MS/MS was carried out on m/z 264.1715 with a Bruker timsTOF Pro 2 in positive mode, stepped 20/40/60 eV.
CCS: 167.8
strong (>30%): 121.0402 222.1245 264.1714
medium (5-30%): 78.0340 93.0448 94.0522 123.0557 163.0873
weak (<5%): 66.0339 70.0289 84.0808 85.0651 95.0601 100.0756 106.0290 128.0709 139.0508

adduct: [M+H]+
neutral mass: 263.1634
precursor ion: C14H22N3O2+
fragments: 222.1245 C11H16N3O2+, 123.0557 C6H7N2O+, 121.0402 C6H5N2O+, 94.0522 C5H6N2+, 93.0448 C5H5N2+
neutral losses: C3H6 (propene) to 222.1245
formula: C14H21N3O2
rdbe: 6
groups: amide, alcohol, aniline nitrogen, pyridine, pyrrolidine
smiles: CC(C)Nc1ccc(C(=O)N2CCCC2CO)cn1
